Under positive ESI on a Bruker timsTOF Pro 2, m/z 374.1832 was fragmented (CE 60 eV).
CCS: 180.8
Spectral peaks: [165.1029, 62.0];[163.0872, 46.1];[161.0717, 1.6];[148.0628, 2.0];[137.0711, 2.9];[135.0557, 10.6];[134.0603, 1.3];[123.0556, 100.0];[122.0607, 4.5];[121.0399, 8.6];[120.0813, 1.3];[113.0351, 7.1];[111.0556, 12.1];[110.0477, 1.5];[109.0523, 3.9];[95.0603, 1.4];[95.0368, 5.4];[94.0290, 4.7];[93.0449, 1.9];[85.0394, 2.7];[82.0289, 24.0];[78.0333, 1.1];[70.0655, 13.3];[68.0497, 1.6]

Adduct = [M+H]+
Precursor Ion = C18H24N5O4+
Diagnostic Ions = 70.0655 = pyrrolinium (proline/pyrrolidine immonium)
Formula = C18H23N5O4
Groups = amide, imide, urea, pyridine, pyrrolidine
Smiles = O=C1CN(CC(=O)N2CCC(Oc3cccnc3N3CCCC3)C2)C(=O)N1
